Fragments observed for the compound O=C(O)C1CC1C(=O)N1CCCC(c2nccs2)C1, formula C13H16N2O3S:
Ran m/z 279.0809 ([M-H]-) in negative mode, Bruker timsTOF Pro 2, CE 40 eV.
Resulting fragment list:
80.051 (0.09) (C5H6N-)
83.991 (0.04) (C3H2NS-)
84.046 (0.06) (C4H6NO-)
98.007 (0.02) (C4H4NS-)
123.014 (0.29) (C6H5NS-)
124.076 (0.03) (C7H10NO-)
128.034 (0.03) (C5H6NO3-)
137.030 (0.03)
138.038 (1.00) (C7H8NS-)
CCS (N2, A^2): 170.2
